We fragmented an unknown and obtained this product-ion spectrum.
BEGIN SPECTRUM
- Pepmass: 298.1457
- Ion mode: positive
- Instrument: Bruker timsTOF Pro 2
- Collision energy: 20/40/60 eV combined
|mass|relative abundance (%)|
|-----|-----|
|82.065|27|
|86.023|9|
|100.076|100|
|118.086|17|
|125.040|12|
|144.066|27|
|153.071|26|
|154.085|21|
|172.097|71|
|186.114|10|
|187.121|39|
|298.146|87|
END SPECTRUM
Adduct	[M+H]+
Precursor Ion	C15H21FNO4+
Fragments	187.121 C9H17NO3+, 172.097 C8H14NO3+, 144.066 C6H10NO3+, 100.076 C5H10NO+, 82.065 C5H8N+
Formula	C15H20FNO4
Rdbe	6
Smiles	CCC(Oc1ccccc1F)C(=O)N1CCC(O)(CO)C1
Name	2-(2-fluorophenoxy)-1-[3-hydroxy-3-(hydroxymethyl)pyrrolidin-1-yl]butan-1-one
